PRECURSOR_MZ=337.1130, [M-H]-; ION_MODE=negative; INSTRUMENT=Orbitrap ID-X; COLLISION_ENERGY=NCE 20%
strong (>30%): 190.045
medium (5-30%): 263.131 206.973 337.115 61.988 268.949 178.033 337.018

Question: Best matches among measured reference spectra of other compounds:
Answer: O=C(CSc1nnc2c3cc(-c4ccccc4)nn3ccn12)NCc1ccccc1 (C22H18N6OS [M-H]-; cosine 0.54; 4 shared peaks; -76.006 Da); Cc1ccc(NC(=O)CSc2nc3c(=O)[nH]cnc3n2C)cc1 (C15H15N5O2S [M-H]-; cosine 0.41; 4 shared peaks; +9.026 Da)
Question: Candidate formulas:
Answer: C18H18N4OS (+0.4 ppm), C10H19F5N4OS (+0.9 ppm), C10H22N6O3S2 (+2.4 ppm), C11H21F3O8 (+4.2 ppm), C16H23N2O2PS (-4.5 ppm); 38 CHNOPSFCl formulas within 5 ppm
Question: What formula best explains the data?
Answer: C18H18N4OS
Question: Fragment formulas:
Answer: 190.045 C9H8N3S-; 178.033 C9H8NOS-
Question: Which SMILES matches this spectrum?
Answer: c1cc(C)ccc1NC(=O)CSc1nnc(-c2ccccc2)n1C
